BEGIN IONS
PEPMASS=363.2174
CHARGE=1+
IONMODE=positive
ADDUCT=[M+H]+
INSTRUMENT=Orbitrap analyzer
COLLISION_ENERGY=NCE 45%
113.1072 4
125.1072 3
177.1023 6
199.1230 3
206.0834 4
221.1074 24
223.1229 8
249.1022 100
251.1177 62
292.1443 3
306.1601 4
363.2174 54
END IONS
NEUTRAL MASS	362.2107
PRECURSOR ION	C22H27N4O+
FRAGMENTS	306.1601 C19H20N3O+, 251.1177 C16H15N2O+, 249.1022 C16H13N2O+, 223.1229 C15H15N2+, 221.1074 C15H13N2+, 206.0834 C14H10N2+, 125.1072 C7H13N2+, 113.1072 C6H13N2+
FORMULA	C22H26N4O
RDBE	12
GROUPS	amide, tertiary amine, benzene ring, pyridine, imidazole
SMILES	CCc1ccc(-c2cn3cc(C(=O)N4CCCN(C)CC4)ccc3n2)cc1
NAME	1-[2-(4-ETHYLPHENYL)IMIDAZO[1,2-A]PYRIDINE-6-CARBONYL]-4-METHYL-1,4-DIAZEPANE
